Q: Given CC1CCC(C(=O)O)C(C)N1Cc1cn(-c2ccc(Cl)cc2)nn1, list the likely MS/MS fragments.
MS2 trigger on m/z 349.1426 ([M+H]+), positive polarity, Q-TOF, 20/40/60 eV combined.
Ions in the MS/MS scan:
strong (>30%): 128.050 164.027 170.119 349.143
medium (5-30%): 101.039 102.045 112.113 129.057 140.108 158.119 277.147 321.137
Collision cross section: 185.5
